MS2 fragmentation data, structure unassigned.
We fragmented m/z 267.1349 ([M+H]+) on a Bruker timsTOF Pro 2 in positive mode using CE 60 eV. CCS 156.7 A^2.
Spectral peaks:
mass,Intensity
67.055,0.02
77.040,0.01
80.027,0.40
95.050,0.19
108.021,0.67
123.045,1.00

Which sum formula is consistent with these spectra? C13H18N2O4. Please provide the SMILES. O=C(c1ccoc1CC)N1CCCC(O)(C(N)=O)C1.
